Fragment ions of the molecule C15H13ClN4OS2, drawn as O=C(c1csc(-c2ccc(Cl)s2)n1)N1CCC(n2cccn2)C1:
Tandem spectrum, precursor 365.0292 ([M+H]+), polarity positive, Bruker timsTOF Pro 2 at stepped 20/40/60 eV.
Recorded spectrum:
365.0300   64 "C15H14ClN4OS2+"
296.9927   29 "C12H10ClN2OS2+"
245.9452   6
227.9349   100 "C8H3ClNOS2+"
199.9396   17 "C7H3ClNS2+"
164.9709   2 "C7H3NS2+"
155.9676   81
142.9597   3
